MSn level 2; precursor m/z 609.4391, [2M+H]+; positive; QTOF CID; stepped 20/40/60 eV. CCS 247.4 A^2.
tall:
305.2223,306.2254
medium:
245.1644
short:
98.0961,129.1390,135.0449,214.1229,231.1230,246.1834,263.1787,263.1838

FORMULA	C18H28N2O2
FRAGMENTS	305.2223 C18H29N2O2+, 245.1644 C15H21N2O+, 135.0449 C8H7O2+
GROUPS	amide, secondary amine, benzene ring, piperidine
SMILES	CNCC1CCCN(C(=O)Cc2ccccc2OC(C)C)C1
NAME	1-{3-[(methylamino)methyl]piperidin-1-yl}-2-[2-(propan-2-yloxy)phenyl]ethan-1-one
